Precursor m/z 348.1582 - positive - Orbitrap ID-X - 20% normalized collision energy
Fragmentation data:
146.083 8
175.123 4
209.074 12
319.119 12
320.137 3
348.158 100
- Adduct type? [M+H]+
- Which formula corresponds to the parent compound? C17H22ClN5O
- Compound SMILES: CCN(CC)c1ccc(C=NNC(=O)c2c(Cl)c(C)nn2C)cc1
- What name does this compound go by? 4-chloro-N'-[4-(diethylamino)benzylidene]-1,3-dimethyl-1H-pyrazole-5-carbohydrazide
